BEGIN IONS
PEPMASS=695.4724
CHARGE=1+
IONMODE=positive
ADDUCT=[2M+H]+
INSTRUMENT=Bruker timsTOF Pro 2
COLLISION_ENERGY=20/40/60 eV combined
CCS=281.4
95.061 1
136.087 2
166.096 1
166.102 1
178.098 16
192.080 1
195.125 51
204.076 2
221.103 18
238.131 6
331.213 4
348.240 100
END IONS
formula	C18H29N5O2
rdbe	7
name	(3R,4S)-N1-(3,3-dimethylcyclohexyl)-4-(1-methyl-1H-pyrazol-4-yl)pyrrolidine-1,3-dicarboxamide
smiles	NC(=O)C1CN(C(=O)NC2CCCC(C)(C)C2)CC1c1cnn(C)c1
